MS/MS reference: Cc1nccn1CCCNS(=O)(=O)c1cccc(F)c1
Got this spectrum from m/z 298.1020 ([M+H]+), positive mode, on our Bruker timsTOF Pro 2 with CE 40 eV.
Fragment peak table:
major [30-100%] | 158.992	95.030	83.061
moderate [5-30%] | 188.018	110.084	109.076	96.069	82.053
minor [0-5%] | 298.102	160.988	123.036	75.023
